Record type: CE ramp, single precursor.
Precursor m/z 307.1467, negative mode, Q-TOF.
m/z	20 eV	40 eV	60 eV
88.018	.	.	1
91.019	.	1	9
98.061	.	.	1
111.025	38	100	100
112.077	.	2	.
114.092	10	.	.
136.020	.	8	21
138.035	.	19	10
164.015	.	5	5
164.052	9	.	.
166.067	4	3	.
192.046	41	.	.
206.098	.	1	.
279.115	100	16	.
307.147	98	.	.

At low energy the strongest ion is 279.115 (C14H16FN2O3-), but at high energy 111.025 (C6H4FO-) outgrows it.
- Identify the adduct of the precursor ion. [M-H]-
- Peak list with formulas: 279.115 C14H16FN2O3-; 192.046 C10H7FNO2-; 138.035 C10H4N-; 136.020 C7H3FNO-; 111.025 C6H4FO-
- Write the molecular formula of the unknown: C16H21FN2O3
- Give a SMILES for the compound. CC1CN(C(=O)NC2CCOc3ccc(F)cc32)C(C)CO1
